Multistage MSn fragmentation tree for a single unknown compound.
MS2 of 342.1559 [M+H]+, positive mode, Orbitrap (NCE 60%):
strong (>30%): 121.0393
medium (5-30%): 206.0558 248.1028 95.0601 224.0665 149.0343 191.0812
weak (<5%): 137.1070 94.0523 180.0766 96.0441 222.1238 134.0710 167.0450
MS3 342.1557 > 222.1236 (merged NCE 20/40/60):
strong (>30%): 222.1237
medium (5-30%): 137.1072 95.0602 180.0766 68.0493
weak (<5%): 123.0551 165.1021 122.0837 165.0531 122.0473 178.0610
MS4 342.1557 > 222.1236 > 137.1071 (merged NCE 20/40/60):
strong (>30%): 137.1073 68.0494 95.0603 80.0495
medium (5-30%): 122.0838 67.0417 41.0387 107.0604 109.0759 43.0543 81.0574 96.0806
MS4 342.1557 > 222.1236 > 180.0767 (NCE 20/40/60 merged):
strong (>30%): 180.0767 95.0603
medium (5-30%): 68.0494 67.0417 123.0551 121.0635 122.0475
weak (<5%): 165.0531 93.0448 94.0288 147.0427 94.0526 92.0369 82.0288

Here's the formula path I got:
C17H20N5O3+ -(C6H4N2O)-> C11H16N3O2+ -(C3H6)-> C8H10N3O2+
1. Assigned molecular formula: C17H19N5O3
2. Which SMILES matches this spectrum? CCCn1c(C(=O)Nc2cccnc2)cc2c(=O)n(C)c(=O)n(C)c21
